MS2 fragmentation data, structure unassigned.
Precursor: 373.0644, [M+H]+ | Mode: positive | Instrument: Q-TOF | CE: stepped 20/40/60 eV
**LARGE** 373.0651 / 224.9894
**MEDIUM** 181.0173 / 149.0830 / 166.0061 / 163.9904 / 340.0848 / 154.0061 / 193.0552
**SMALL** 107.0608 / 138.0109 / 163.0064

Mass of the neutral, [M+H]+ basis: 373.0644 - 1.0073 = 372.0571 Da
10 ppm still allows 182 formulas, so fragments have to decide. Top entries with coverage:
C13H13F5N2O3S +1.1 ppm, 100%
C14H12N8OS2 -1.1 ppm, 100%
C16H13ClN6OS +3.0 ppm, 100%
Peak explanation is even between C16H13ClN6OS and C14H12N8OS2. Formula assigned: C16H13ClN6OS (+3.0 ppm, RDBE 13).
Fragments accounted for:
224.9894 C9H6ClN2OS+, loss of C7H8N4
163.9904 C8H3ClNO+, loss of C8H11N5S
163.0064 C8H4ClN2+, loss of C8H10N4OS
149.0830 C7H9N4+, loss of C9H5ClN2OS
Annotated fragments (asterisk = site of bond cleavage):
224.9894 *SCc1nc2cc(Cl)ccc2c(=O)[nH]1
149.0830 *c1nc2nc(C)cc(C)n2n1
The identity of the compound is Cc1cc(C)n2nc(SCc3nc4cc(Cl)ccc4c(=O)[nH]3)nc2n1, formula C16H13ClN6OS.
